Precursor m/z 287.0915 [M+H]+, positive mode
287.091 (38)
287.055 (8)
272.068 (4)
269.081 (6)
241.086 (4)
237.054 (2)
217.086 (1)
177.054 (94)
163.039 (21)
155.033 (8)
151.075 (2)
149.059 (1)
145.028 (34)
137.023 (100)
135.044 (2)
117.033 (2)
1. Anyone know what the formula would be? C16H14O5
2. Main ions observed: 269.081 C16H13O4+, 177.054 C10H9O3+, 163.039 C9H7O3+, 145.028 C9H5O2+, 137.023 C7H5O3+
3. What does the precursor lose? H2O (water) to 269.081
4. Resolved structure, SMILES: COc1cc(C=CC(=O)c2ccc(O)cc2O)ccc1O
5. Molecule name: Homobutein
6. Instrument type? Orbitrap ID-X
7. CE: 30% (normalized)
